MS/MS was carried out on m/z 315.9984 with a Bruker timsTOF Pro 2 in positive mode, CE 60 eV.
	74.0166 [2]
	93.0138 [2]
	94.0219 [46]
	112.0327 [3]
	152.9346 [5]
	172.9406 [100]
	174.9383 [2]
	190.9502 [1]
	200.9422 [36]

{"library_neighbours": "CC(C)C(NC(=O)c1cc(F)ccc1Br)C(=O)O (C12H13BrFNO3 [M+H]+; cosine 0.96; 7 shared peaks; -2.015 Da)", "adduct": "[M+H]+", "formula": "C12H11BrFNO3", "fragments": "172.9406 C6H3BrF+; 94.0219 C6H3F+", "smiles": "O=C(O)CN(C(=O)c1cc(F)ccc1Br)C1CC1", "name": "2-[1-(2-bromo-5-fluorophenyl)-N-cyclopropylformamido]acetic acid"}
